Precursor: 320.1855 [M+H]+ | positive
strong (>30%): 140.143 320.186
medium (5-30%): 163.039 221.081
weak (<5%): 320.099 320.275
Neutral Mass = 319.1784
Candidate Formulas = C16H27F2NOS (+0.3 ppm), C18H25NO4 (-0.4 ppm), C19H26FNS (+3.8 ppm), C15H26FNO5 (-4.0 ppm), C11H22F5N5 (-4.1 ppm); 12 CHNOPSFCl formulas within 5 ppm
Formula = C18H25NO4
Precursor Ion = C18H26NO4+
Fragments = 221.081 C12H13O4+, 163.039 C9H7O3+, 140.143 C9H18N+
Smiles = CC1CCN(CC(C)OC(=O)c2ccc3c(c2)OCCO3)CC1
Instrument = Orbitrap ID-X
Collision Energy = 20% (normalized)
